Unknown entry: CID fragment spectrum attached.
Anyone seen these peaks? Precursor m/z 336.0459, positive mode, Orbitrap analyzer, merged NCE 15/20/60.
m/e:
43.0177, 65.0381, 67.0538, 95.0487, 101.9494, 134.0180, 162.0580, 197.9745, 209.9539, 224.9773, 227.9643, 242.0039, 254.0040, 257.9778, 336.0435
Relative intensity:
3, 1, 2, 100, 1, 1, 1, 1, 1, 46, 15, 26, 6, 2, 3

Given [M+H]+, one obtains M = 336.0459 - 1.0073 = 335.0386 Da.
Mass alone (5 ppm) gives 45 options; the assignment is C16H14ClNO3S, error +1.0 ppm, RDBE 10.
Explained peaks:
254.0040 C11H9ClNO2S+, loss of C5H6O
242.0039 C10H9ClNO2S+, loss of C6H6O
224.9773 C10H6ClO2S+, loss of C6H9NO
95.0487 C6H7O+, loss of C10H8ClNO2S
Candidate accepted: O=C(NCc1ccc(C)o1)c1sc2ccc(Cl)cc2c1OC, C16H14ClNO3S.
